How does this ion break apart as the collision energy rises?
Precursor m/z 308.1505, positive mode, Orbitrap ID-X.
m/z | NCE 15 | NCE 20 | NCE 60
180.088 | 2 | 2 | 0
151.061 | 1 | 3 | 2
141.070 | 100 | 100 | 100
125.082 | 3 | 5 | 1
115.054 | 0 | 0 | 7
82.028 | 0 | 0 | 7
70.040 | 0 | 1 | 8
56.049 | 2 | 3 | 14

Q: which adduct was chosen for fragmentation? [M+H]+. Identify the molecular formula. C17H17N5O. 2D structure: c1ccc2cccc(CNC(=O)N3CC(n4nccn4)C3)c2c1.
